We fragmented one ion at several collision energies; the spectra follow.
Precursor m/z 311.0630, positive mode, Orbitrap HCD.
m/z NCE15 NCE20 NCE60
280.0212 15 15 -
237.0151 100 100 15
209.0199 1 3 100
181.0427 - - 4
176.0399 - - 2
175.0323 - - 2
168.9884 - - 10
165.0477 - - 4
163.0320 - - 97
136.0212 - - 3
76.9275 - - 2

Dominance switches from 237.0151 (C10H9N2OS2+) to 209.0199 (C9H9N2S2+) across the collision energy range.
adduct	[M+H]+
fragments	280.0212 C11H10N3O2S2+, 237.0151 C10H9N2OS2+, 209.0199 C9H9N2S2+, 163.0320 C8H7N2S+
formula	C12H14N4O2S2
smiles	CNC(=O)NC(=O)CSc1ncnc2sc(C)c(C)c12
